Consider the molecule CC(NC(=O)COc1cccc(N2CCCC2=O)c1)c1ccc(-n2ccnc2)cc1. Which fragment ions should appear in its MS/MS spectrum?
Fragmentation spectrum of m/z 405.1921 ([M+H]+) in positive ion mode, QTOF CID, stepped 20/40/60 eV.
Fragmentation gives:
115.055: 3% [C9H7+], 117.070: 8% [C9H9+], 130.065: 3% [C9H8N+], 143.073: 4% [C10H9N+], 144.081: 14% [C10H10N+], 156.069: 9% [C10H8N2+], 158.084: 6% [C10H10N2+], 169.076: 5% [C11H9N2+],
171.092: 100% [C11H11N2+], 178.087: 4% [C10H12NO2+], 186.103: 8% [C11H12N3+], 405.193: 56% [C23H25N4O3+]
CCS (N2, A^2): 192.8
